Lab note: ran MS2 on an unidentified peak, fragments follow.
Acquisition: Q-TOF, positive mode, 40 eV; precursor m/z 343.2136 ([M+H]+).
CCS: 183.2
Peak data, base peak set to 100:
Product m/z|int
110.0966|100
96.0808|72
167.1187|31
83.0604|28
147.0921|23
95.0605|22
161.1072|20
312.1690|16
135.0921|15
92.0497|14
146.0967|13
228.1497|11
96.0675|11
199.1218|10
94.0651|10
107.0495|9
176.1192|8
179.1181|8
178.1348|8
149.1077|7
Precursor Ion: C19H27N4O2+
Neutral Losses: CH5N (methylamine) to 312.1690
Formula: C19H26N4O2
Rdbe: 9
Name: N-{[(2R,3S)-1-methyl-2-(1-methyl-1H-imidazol-5-yl)piperidin-3-yl]methyl}-2-phenoxyacetamide
Smiles: CN1CCCC(CNC(=O)COc2ccccc2)C1c1cncn1C
